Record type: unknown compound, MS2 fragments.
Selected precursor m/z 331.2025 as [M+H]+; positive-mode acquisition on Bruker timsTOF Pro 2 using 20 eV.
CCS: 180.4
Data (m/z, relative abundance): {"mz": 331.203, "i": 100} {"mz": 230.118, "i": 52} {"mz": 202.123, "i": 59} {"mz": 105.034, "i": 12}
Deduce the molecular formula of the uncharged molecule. C19H26N2O3
Enter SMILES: CCC1(O)CN(C(=O)C2(C)CCCN(C(=O)c3ccccc3)C2)C1
Substance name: 1-(1-benzoyl-3-methylpiperidine-3-carbonyl)-3-ethylazetidin-3-ol
